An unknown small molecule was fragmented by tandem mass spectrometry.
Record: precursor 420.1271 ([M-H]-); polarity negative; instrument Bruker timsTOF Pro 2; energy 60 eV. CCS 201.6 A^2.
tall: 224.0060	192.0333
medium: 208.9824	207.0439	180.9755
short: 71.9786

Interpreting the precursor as [M-H]- gives M = 420.1271 + 1.0073, i.e. 421.1344 Da.
Taking C19H24ClN5O2S from the 174 candidates at 10 ppm (+1.1 ppm error, RDBE 10).
Product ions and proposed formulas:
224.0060 C9H7ClN3S-, loss of C10H16N2O2
192.0333 C9H7ClN3-, loss of C10H16N2O2S
Putative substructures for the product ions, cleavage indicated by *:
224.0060 *Sc1nnc(-c2ccccc2Cl)n1C
192.0333 *c1nnc(-c2ccccc2Cl)n1C
Result: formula C19H24ClN5O2S, SMILES CC1CCCCC1NC(=O)NC(=O)CSc1nnc(-c2ccccc2Cl)n1C
